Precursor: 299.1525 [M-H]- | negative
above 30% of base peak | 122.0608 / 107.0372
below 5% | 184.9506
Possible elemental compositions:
C13H21FN4O3 (0.0 ppm), C14H25N2O3P (-1.7 ppm), C10H22F2N4O4 (-3.8 ppm), C16H20N4O2 (+3.8 ppm), C8H25ClN8S (-4.5 ppm); 11 CHNOPSFCl formulas within 5 ppm
Write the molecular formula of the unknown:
C16H20N4O2
Elemental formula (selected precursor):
C16H19N4O2-
Best-matching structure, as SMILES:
COc1cccc(NC(=O)NC2CCCc3nn(C)cc32)c1
MS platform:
Orbitrap ID-X
CE:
NCE 20/30/60 merged
